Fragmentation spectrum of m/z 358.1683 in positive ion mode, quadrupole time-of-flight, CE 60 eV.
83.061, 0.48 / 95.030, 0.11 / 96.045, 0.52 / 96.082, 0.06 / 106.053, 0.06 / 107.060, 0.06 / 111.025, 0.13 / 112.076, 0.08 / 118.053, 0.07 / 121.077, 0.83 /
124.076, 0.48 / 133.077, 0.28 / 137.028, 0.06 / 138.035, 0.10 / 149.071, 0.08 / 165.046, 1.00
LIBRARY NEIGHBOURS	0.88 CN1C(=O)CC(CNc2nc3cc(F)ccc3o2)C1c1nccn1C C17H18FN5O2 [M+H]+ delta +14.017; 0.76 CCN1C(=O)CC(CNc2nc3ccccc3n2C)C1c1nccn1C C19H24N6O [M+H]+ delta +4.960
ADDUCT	[M+H]+
FORMULA	C18H20FN5O2
FRAGMENTS	165.046 C8H6FN2O+; 138.035 C7H5FNO+; 121.077 C7H9N2+; 112.076 C6H10NO+; 83.061 C4H7N2+
SMILES	CCN1C(=O)CC(CNc2nc3cc(F)ccc3o2)C1c1nccn1C
